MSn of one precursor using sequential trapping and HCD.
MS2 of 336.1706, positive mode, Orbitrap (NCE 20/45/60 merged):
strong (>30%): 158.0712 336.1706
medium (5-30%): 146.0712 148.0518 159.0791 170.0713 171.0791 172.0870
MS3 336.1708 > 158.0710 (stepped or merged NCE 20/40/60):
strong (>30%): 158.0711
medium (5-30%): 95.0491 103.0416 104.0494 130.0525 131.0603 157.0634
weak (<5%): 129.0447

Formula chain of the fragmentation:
C20H22N3O2+ -(C11H14O2)-> C9H8N3+
Q: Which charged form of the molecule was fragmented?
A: [M+H]+
Q: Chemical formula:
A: C20H21N3O2
Q: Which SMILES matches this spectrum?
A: c1cccc2c(N3CCC(c4cccc(OC)c4OC)C3)ncnc12
